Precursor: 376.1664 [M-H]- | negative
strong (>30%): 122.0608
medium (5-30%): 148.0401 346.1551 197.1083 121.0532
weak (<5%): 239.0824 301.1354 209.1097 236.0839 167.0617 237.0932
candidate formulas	C22H23N3O3 (-0.7 ppm), C15H28FN5OS2 (+4.6 ppm), C13H30F2N3O3PS (+6.2 ppm); 73 CHNOPSFCl formulas within 10 ppm
formula	C22H23N3O3
rdbe	13
smiles	Cc1ccc(NC(=O)C2CCOC2c2cnn(Cc3ccccc3)c2)c(O)c1
name	(2S,3S)-2-(1-benzyl-1H-pyrazol-4-yl)-N-(2-hydroxy-4-methylphenyl)oxolane-3-carboxamide
instrument	Bruker timsTOF Pro 2
collision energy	40 eV
ccs	203.8
